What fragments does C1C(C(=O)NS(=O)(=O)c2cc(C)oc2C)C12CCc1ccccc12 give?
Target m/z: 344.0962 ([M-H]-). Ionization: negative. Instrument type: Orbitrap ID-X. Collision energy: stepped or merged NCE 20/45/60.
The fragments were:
344.0956 100 C18H18NO4S-
174.0229 21 C6H8NO3S-
143.0866 8 C11H11-
141.0706 3 C11H9-
115.0551 5 C9H7-
79.9808 34 H2NO2S-
61.9701 6 NOS-
41.9981 15 CNO-
